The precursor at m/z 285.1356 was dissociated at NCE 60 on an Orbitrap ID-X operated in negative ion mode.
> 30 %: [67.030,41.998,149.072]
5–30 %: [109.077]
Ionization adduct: [M-H]-. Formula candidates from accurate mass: C15H18N4O2 (-0.3 ppm), C7H20ClFN8O (-1.4 ppm), C12H22ClF3N2 (+1.8 ppm), C10H19ClN8 (+2.6 ppm), C9H24Cl2N6 (-3.8 ppm); 12 CHNOPSFCl formulas within 5 ppm. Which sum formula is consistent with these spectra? C15H18N4O2. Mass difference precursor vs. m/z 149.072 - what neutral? C7H8N2O. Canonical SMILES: Cc1ccc(C(N)=O)cc1NC(=O)c1cnn(C(C)C)c1.
